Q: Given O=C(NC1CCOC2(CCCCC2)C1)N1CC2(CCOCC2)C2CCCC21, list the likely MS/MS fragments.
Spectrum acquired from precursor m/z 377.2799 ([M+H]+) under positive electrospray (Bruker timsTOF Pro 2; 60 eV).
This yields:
121.1017 100 C9H13+
93.0704 86 C7H9+
151.1122 67 C10H15O+
79.0546 55 C6H7+
208.1342 48 C12H18NO2+
225.1611 45 C12H21N2O2+
107.0860 44 C8H11+
91.0546 41 C7H7+
